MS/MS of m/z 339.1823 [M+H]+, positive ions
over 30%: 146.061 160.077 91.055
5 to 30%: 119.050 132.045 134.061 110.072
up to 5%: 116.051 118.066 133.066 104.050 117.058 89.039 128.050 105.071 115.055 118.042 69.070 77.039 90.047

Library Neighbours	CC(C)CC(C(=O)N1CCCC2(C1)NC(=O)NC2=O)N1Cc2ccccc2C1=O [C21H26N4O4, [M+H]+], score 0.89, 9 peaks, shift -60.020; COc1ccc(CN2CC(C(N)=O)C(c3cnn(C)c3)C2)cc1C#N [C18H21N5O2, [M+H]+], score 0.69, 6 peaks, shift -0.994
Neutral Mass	338.1743
Formula	C19H22N4O2
Fragments	160.077 C10H10NO+, 146.061 C9H8NO+, 91.055 C7H7+
Diagnostic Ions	91.055 = benzyl/tropylium
Smiles	Cc1nnccc1NC(=O)C(CC(C)C)N1Cc2ccccc2C1=O
Instrument	Bruker timsTOF Pro 2
Collision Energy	60 eV
Ccs	186.6
